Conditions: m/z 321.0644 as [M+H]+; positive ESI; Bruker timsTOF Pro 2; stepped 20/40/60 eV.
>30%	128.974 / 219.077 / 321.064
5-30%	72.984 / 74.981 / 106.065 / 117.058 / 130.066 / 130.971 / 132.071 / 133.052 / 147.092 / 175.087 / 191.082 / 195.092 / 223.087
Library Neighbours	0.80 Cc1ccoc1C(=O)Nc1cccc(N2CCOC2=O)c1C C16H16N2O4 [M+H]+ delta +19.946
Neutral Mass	320.0564
Candidate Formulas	C14H13FN4S2 (+1.7 ppm), C15H13ClN2O4 (+2.3 ppm), C9H14F2O10 (+5.1 ppm), C15H14Cl2N4 (-7.6 ppm), C13H12ClF3N2O2 (+9.9 ppm); 90 CHNOPSFCl formulas within 10 ppm
Formula	C15H13ClN2O4
Precursor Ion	C15H14ClN2O4+
Fragments	219.077 C11H11N2O3+; 128.974 C5H2ClO2+; 72.984 C3H2Cl+
Groups	amide, carbamate, benzene ring, furan, aryl chloride
Smiles	Cc1c(NC(=O)c2ccc(Cl)o2)cccc1N1CCOC1=O
